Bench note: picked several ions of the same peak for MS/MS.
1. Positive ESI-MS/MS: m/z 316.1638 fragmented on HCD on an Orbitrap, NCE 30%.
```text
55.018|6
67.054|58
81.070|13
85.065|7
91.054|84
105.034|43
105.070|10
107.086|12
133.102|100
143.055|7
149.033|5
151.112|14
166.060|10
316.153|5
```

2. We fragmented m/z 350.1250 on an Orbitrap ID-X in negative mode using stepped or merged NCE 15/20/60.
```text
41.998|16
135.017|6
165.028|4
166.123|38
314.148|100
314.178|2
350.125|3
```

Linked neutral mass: 315.1565 from 316.1638 as [M+H]+, 315.1556 from 350.1250 as [M+Cl]-
Molecular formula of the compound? C15H20F3N3O
Annotate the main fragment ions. from the [M+Cl]- precursor, 314.148 C15H19F3N3O-, 166.123 C10H16NO-, 135.017 C4H2F3N2-, 41.998 CNO-
Please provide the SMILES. O=C(NCc1ncc(C(F)(F)F)[nH]1)C1CC1C1CCCCC1
